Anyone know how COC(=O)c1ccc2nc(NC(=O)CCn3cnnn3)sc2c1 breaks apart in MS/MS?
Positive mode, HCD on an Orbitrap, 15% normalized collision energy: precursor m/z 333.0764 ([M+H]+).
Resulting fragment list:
72.0442 ... 12 / 209.0378 ... 43 /
221.0378 ... 31 / 234.0331 ... 35 /
245.0378 ... 20 / 262.0642 ... 14 /
305.0701 ... 100
